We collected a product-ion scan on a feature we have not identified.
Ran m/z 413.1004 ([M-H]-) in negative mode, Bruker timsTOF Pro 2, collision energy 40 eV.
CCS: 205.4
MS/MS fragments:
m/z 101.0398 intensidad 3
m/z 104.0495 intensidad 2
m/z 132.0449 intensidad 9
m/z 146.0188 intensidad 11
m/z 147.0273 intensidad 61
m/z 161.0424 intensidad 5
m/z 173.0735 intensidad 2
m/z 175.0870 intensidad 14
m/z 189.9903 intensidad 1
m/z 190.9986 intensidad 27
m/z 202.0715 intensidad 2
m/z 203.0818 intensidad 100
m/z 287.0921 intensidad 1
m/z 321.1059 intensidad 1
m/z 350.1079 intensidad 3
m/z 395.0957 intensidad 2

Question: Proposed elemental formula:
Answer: C21H22N2O3S2
Question: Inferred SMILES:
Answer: CCNC(=O)c1cccc(CNC(=O)c2sc3ccccc3c2CS(C)=O)c1
Question: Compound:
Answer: N-{[3-(ethylcarbamoyl)phenyl]methyl}-3-(methanesulfinylmethyl)-1-benzothiophene-2-carboxamide
